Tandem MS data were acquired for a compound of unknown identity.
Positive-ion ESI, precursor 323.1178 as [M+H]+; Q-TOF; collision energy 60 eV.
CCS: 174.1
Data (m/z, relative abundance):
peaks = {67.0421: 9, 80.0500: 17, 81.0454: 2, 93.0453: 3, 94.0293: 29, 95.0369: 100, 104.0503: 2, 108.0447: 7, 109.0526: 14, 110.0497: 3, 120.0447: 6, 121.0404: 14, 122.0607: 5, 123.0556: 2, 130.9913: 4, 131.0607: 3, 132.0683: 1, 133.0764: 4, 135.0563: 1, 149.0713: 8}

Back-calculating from [M+H]+, 323.1178 - 1.0073 yields a neutral mass of 322.1105 Da.
Accurate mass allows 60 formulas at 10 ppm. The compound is C14H18N4O3S (+1.7 ppm, 8 rings plus double bonds).
Given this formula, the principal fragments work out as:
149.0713 C8H9N2O+, loss of C6H10N2O2S
121.0404 C6H5N2O+, loss of C8H14N2O2S
120.0447 C7H6NO+, loss of C7H13N3O2S
108.0447 C6H6NO+, loss of C8H13N3O2S
94.0293 C5H4NO+, loss of C9H15N3O2S
80.0500 C5H6N+, loss of C9H13N3O3S
67.0421 C4H5N+, loss of C10H14N3O3S
Annotated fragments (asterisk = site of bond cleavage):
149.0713 *N1CC(C)Oc2ncccc21
120.0447 *c1cccnc1OC(*)C
94.0293 *Oc1ncccc1*
80.0500 *c1cccnc1*
It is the C14H18N4O3S compound drawn as CC1CN(S(=O)(=O)c2cnn(C(C)C)c2)c2cccnc2O1.
Be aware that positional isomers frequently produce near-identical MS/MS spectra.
